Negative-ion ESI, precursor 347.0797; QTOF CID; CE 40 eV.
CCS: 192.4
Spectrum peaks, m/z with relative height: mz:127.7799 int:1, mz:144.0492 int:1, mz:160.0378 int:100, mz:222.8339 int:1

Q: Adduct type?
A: [M-H]-
Q: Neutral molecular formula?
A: C13H15F3N4O2S
Q: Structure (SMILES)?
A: Cc1c(S(=O)(=O)NCCc2ccc(C(F)(F)F)cn2)cnn1C
